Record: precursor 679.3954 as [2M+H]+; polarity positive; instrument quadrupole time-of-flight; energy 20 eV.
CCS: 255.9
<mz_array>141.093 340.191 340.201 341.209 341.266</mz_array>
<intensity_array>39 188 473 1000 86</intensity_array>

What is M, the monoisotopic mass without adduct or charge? 339.1947. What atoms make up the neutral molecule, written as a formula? C20H25N3O2. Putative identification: 2-ethyl-1-(3-methoxy-5-methylpyridine-2-carbonyl)-4-phenylpiperazine. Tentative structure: CCC1CN(c2ccccc2)CCN1C(=O)c1ncc(C)cc1OC.
